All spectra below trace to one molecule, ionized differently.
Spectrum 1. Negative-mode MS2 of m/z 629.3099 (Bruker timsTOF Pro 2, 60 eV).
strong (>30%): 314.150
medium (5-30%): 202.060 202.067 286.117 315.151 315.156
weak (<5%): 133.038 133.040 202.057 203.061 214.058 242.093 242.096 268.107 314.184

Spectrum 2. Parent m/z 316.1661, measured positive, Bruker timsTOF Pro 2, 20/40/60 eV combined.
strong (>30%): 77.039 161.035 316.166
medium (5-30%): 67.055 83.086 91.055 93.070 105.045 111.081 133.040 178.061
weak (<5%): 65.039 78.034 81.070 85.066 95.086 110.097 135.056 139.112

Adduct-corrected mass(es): 315.1586 from 629.3099 as [2M-H]-, 315.1588 from 316.1661 as [M+H]+.
Formula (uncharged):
C17H21N3O3
Assigned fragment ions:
from the [2M-H]- precursor, 314.150 C17H20N3O3-; 202.060 C10H8N3O2-
Predicted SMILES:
CCOC1CC(NC(=O)c2ccc3[nH]c(=O)[nH]c3c2)C12CCC2
